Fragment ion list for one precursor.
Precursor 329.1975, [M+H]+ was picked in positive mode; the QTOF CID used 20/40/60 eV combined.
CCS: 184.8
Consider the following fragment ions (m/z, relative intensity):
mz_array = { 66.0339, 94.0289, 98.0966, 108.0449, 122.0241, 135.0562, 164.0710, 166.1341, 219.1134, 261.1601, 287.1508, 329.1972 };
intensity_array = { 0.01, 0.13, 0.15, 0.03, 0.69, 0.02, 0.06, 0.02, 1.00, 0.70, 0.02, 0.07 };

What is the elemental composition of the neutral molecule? C18H24N4O2. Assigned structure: c1cnn(CC2CCCCN2C(=O)c2ccc(OC(C)C)nc2)c1.
